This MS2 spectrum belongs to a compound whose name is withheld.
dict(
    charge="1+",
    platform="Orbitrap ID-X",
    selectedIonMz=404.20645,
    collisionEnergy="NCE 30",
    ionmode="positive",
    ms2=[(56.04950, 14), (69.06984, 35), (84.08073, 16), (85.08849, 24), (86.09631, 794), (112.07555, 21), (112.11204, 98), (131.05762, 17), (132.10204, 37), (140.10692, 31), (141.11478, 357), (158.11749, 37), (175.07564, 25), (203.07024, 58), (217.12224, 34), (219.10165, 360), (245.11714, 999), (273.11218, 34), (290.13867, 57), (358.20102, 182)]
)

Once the [M+H]+ adduct is accounted for, M = 404.20645 - 1.0073 = 403.1992 Da.
The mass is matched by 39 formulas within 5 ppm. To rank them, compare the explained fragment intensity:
C22H29NO6 -0.8 ppm, 100%
C13H31FN5O6P -1.1 ppm, 98%
C12H27F2N7O6 +0.2 ppm, 97%
C11H31ClN9O3P +3.9 ppm, 94%
Coverage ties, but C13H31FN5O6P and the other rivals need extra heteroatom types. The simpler C22H29NO6 is right (-0.8 ppm; RDBE 9).
How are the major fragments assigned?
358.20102 C21H28NO4+, loss of formic acid (or H2O + CO) (CH2O2)
290.13867 C16H20NO4+, loss of C6H10O2
245.11714 C15H17O3+, loss of C7H13NO3
219.10165 C13H15O3+, loss of C9H15NO3
203.07024 C12H11O3+, loss of C10H19NO3
158.11749 C8H16NO2+, loss of C14H14O4
141.11478 C8H15NO+, loss of C14H15O5
112.11204 C7H14N+, loss of C15H16O6
86.09631 C5H12N+, loss of C17H18O6; leucine/isoleucine immonium
Cleaved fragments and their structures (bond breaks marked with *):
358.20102 *C(NC(=O)C(C)Oc1ccc2c(CCC)cc(=O)oc2c1C)C(C)CC
290.13867 *NC(=O)C(C)Oc1ccc2c(CCC)cc(=O)oc2c1C
245.11714 *C(C)Oc1ccc2c(CCC)cc(=O)oc2c1C
219.10165 *Oc1ccc2c(CCC)cc(=O)oc2c1C
What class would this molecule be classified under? Organic acids and derivatives > Carboxylic acids and derivatives
Pretty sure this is EiM07-16925, C22H29NO6, SMILES C(NC(=O)C(C)Oc1ccc2c(CCC)cc(=O)oc2c1C)(C(=O)O)C(C)CC.
